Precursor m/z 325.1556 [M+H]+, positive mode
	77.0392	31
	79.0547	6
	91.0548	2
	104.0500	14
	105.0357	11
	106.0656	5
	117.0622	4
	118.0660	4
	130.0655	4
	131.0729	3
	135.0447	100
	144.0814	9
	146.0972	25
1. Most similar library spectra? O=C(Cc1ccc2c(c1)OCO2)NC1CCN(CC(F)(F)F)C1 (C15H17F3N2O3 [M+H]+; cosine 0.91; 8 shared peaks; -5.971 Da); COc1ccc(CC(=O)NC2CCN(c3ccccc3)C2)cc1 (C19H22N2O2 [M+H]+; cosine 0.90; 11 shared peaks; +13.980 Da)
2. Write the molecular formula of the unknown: C19H20N2O3
3. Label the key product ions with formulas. 146.0972 C10H12N+; 135.0447 C8H7O2+; 105.0357 C7H5O+; 104.0500 C7H6N+; 77.0392 C6H5+
4. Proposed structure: O=C(Cc1ccc2c(c1)OCO2)NC1CCN(c2ccccc2)C1
5. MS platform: Bruker timsTOF Pro 2
6. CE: 60 eV
7. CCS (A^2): 181.1
